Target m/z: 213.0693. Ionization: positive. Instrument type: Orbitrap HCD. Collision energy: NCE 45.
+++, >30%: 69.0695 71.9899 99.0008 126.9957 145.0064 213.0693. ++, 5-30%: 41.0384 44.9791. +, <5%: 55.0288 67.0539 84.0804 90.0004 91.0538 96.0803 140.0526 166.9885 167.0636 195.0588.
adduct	[M+H]+
candidate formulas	C9H12N2O2S (+0.4 ppm), C7H6F2N6 (-0.8 ppm), C8H14ClFO3 (+2.2 ppm), C17H8 (-2.7 ppm), C7H14FO4P (+3.1 ppm); 6 CHNOPSFCl formulas within 5 ppm
formula	C9H12N2O2S
smiles	O=C(O)c1csc(NC2CCCC2)n1
